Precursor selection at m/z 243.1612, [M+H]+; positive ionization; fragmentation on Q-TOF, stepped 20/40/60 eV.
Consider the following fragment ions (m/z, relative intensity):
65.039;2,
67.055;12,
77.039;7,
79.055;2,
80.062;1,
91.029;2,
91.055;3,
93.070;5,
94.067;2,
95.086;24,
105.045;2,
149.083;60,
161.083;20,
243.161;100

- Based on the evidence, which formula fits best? C14H18N4
- Annotation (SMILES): Cc1nnc(NCC2CC=CCC2)c(C#N)c1C
- Give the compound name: 3-{[(cyclohex-3-en-1-yl)methyl]amino}-5,6-dimethylpyridazine-4-carbonitrile
